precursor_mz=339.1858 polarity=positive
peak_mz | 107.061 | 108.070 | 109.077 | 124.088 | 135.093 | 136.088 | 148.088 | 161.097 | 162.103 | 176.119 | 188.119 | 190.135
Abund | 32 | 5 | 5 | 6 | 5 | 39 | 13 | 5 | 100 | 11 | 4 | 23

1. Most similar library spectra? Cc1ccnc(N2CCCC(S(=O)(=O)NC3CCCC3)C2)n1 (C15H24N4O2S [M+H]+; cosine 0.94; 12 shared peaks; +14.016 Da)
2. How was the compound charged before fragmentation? [M+H]+
3. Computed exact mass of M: 338.1776
4. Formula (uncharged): C16H26N4O2S
5. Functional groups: sulfonamide; piperidine; pyrimidine
6. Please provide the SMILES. Cc1cc(C)nc(N2CCCC(S(=O)(=O)NC3CCCC3)C2)n1
7. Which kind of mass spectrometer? Bruker timsTOF Pro 2
8. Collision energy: 60 eV
9. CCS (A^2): 178.8
